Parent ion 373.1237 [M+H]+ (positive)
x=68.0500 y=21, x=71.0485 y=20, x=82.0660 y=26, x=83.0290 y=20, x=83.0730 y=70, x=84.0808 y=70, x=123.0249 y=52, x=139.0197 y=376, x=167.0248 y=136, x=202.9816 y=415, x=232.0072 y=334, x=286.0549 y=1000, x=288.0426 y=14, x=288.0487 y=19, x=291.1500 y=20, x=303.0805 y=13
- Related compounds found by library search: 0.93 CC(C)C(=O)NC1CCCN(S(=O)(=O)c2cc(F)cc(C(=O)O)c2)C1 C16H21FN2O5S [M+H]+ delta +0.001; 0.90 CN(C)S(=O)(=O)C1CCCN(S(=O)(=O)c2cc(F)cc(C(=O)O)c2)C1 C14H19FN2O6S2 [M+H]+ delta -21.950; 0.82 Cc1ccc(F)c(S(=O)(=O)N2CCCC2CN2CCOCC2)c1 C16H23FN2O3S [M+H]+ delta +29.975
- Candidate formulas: C15H19F2N4O3P (+0.4 ppm), C9H18F6N6OS (-0.7 ppm), C16H21FN2O5S (+2.4 ppm); 123 CHNOPSFCl formulas within 10 ppm
- What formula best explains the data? C16H21FN2O5S
- Note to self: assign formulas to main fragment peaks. 286.0549 C12H13FNO4S+, 232.0072 C8H7FNO4S+, 202.9816 C7H4FO4S+, 139.0197 C7H4FO2+, 83.0730 C5H9N+
- Present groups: carboxylic acid, amide, sulfonamide, benzene ring, piperidine, aryl fluoride
- Please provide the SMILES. CC(C)C(=O)NC1CCCN(S(=O)(=O)c2ccc(C(=O)O)c(F)c2)C1
- Instrument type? Bruker timsTOF Pro 2
- Collision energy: 40 eV
- CCS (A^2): 186.6
